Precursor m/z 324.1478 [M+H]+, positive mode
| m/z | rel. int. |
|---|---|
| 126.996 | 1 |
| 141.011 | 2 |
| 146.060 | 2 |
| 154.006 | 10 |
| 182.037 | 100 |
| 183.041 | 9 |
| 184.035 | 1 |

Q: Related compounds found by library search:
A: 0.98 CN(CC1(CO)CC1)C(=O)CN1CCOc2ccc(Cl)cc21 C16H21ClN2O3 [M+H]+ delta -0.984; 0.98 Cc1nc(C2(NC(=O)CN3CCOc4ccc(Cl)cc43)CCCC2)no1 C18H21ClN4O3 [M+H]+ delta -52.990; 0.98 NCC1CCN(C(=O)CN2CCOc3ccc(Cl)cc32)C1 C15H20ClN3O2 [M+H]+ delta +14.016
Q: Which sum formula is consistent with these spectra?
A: C16H22ClN3O2
Q: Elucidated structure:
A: CC1CC(N)CCN1C(=O)CN1CCOc2ccc(Cl)cc21
Q: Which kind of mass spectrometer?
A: Bruker timsTOF Pro 2
Q: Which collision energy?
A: 40 eV
Q: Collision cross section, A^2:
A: 177.2
